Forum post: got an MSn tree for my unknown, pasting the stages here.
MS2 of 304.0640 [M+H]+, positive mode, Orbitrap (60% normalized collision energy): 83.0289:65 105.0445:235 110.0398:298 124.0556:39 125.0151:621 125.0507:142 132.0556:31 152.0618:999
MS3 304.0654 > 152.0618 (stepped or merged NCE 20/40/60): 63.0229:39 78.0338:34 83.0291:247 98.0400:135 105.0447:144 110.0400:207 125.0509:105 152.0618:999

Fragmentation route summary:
C15H12ClFN3O+ -(C8H5ClO)-> C7H7FN3+
FORMULA: C15H11ClFN3O
NAME: EDJ-MED-c8e7a002-13
SMILES: O=C(Cc1cccc(Cl)c1)Nc1n[nH]c2cccc(F)c12
